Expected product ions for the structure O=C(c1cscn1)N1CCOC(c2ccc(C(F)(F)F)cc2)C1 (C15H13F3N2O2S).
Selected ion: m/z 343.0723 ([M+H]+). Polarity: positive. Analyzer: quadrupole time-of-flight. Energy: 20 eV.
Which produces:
mz: 111.9860, int: 0.147 | mz: 155.0284, int: 1.000 | mz: 156.0126, int: 0.083 | mz: 157.0235, int: 0.057 | mz: 197.0573, int: 0.031 | mz: 214.0846, int: 0.525
mz: 323.0647, int: 0.025 | mz: 325.0616, int: 0.030 | mz: 343.0730, int: 0.791
